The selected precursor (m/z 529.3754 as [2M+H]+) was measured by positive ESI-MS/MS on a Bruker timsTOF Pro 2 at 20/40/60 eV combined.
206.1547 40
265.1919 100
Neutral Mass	264.1838
Formula	C15H24N2O2
Fragments	265.1919 C15H25N2O2+; 206.1547 C13H20NO+
Rdbe	5
Groups	amide
Smiles	C1C2CC3CC(NC(C)=O)(C2)CC1(C(=O)N(C)C)C3
